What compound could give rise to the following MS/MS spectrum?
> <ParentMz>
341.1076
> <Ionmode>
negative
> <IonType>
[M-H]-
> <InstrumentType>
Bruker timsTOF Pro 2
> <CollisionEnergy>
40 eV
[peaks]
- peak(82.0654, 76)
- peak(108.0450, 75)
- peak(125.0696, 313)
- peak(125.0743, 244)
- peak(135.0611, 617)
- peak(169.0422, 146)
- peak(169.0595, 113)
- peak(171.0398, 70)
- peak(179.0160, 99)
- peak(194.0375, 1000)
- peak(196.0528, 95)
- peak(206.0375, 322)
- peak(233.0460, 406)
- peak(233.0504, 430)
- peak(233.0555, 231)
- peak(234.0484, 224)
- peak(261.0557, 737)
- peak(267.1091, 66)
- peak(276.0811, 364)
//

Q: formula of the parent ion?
C16H19ClFN2O3-
Product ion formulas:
261.0557 C14H12ClNO2-, 234.0484 C13H10ClFN-, 206.0375 C11H9ClNO-, 194.0375 C10H9ClNO-, 135.0611 C9H8F-
Fragment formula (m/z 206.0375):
C11H9ClNO-
Assigned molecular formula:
C16H20ClFN2O3
What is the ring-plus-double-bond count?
7
Functional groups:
amide; alcohol; benzene ring; piperidine; aryl fluoride; aryl chloride
Structure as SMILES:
CC(C)(C(=O)N1CCCC(O)(C(N)=O)C1)c1ccc(Cl)cc1F
